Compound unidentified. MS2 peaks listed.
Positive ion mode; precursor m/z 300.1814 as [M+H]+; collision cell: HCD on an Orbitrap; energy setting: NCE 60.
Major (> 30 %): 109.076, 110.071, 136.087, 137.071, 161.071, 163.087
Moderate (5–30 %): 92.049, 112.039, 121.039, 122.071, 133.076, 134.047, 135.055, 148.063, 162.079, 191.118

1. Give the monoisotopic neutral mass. 299.1746
2. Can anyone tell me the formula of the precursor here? C16H22N5O+
3. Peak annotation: 163.087 C9H11N2O+; 137.071 C7H9N2O+; 136.087 C7H10N3+; 110.071 C5H8N3+; 109.076 C6H9N2+
4. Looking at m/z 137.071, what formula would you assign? C7H9N2O+
5. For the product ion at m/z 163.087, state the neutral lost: C7H11N3
6. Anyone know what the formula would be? C16H21N5O
7. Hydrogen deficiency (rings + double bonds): 9
8. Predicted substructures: aniline nitrogen, pyridine, piperazine, pyrimidine
9. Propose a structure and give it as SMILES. CCOc1cccnc1N1CCN(c2cc(C)ncn2)CC1
